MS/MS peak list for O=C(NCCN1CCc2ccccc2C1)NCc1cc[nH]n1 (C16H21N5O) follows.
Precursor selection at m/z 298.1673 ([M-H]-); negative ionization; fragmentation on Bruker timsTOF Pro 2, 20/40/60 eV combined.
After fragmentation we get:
strong (>30%): 96.0572 [C4H6N3-]
medium (5-30%): 67.0318 [C3H3N2-] 122.0362 [C5H4N3O-]
weak (<5%): 298.1634
